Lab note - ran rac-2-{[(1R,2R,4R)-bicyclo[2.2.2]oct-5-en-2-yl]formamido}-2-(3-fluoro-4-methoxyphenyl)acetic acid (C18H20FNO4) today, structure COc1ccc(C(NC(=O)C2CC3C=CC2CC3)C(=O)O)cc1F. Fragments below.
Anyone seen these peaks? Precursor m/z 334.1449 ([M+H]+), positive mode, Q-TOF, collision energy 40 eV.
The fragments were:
- > 30 %: 79.055, 107.086, 127.056, 152.107, 155.051, 183.046
- 5–30 %: 77.039, 112.032, 154.067
- ≤ 5 %: 91.055, 109.102, 135.081
CCS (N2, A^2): 180.1
